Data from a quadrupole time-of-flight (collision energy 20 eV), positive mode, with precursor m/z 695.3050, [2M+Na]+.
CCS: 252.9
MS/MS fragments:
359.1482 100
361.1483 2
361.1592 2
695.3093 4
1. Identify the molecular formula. C19H20N4O2
